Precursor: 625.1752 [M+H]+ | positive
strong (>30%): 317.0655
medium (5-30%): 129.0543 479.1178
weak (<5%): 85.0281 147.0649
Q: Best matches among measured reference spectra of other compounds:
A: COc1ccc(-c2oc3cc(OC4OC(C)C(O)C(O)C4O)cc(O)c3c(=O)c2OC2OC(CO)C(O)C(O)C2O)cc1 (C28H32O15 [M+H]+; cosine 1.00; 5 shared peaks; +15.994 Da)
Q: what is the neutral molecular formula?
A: C28H32O16
Q: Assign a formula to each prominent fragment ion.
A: 479.1178 C22H23O12+; 317.0655 C16H13O7+; 147.0649 C6H11O4+; 129.0543 C6H9O3+; 85.0281 C4H5O2+
Q: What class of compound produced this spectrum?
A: Flavonoid glycosides
Q: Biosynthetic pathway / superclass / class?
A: Shikimates and Phenylpropanoids; Flavonoids; Flavonols
Q: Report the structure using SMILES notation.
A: COc1cc(-c2oc3cc(O)cc(O)c3c(=O)c2OC2OC(COC3OC(C)C(O)C(O)C3O)C(O)C(O)C2O)ccc1O
Q: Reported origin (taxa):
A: Calendula officinalis, Ginkgo biloba, Artemisia capillaris and others
Q: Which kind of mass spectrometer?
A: Orbitrap ID-X
Q: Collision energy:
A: 15% (normalized)
